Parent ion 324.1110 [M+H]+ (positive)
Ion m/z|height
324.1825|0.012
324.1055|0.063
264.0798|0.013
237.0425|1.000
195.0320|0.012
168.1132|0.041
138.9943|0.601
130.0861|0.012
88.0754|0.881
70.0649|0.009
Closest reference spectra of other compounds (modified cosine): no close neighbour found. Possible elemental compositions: C15H18ClN3O3 (+0.2 ppm), C12H22Cl2F3NO (+2.1 ppm), C9H21F3N3O2PS (-2.2 ppm), C10H19Cl2N7O (+2.8 ppm); 28 CHNOPSFCl formulas within 5 ppm. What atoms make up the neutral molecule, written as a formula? C15H18ClN3O3. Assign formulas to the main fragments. 237.0425 C11H10ClN2O2+, 168.1132 C8H14N3O+, 138.9943 C7H4ClO+, 88.0754 C4H10NO+. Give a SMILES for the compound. CC(CC(=O)N1CCOCC1)=NNC(=O)c1ccc(Cl)cc1. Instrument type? Orbitrap ID-X. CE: NCE 15.
